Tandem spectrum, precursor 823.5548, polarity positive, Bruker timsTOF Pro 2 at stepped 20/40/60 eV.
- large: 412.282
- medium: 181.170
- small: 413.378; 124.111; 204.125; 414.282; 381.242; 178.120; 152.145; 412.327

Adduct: [2M+H]+
Neutral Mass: 411.2747
Formula: C22H33N7O
Fragments: 412.282 C22H34N7O+; 181.170 C11H21N2+
Rdbe: 10
Smiles: Cc1cc(C)nc(-n2nc(C)cc2NC(=O)CN2CCCC3(CCN(C)CC3)C2)n1
